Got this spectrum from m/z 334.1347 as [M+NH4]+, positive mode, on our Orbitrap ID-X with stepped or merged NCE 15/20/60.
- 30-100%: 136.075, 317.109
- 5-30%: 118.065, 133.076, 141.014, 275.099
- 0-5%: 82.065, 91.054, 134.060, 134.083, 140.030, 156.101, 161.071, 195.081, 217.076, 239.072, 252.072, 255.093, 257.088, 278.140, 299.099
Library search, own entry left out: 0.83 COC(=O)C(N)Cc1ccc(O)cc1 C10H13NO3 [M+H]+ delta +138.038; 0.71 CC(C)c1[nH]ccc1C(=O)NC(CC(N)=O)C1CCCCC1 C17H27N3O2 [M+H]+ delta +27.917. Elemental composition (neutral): C17H14F2N2O2. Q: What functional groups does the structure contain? amide; benzene ring; aryl fluoride. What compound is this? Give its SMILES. c1(NC(=O)c2c(F)cccc2F)ccc2c(c1)N(C(C)=O)CC2.
